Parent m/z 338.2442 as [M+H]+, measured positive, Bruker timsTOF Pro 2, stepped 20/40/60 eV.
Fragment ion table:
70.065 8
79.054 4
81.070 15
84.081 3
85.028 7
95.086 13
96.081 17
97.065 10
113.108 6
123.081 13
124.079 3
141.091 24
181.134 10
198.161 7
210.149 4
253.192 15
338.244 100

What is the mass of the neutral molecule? 337.2365
Write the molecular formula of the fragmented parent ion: C18H32N3O3+
Q: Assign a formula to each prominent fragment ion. 253.192 C14H25N2O2+; 141.091 C8H13O2+; 96.081 C6H10N+; 95.086 C7H11+; 81.070 C6H9+
Interpret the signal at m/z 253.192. C14H25N2O2+
Fragment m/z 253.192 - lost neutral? C4H7NO
Which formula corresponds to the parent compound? C18H31N3O3
Rings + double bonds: 5
Which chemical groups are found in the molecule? amide; tertiary amine; piperidine
Elucidated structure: C1CCC(CCC(=O)NC2CCN(CC(=O)NC3CC3)CC2)OC1
